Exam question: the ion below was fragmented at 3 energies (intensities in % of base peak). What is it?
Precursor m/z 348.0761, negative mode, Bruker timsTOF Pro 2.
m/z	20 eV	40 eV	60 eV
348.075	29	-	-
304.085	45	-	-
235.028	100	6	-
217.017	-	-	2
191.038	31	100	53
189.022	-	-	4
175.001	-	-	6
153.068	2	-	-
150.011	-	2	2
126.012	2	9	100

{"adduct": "[M-H]-", "fragments": "304.085 C15H15ClN3O2-, 191.038 C10H8ClN2-", "formula": "C16H16ClN3O4", "smiles": "Cc1c(C(=O)N2CCOCC2C(=O)O)cnn1-c1cccc(Cl)c1"}
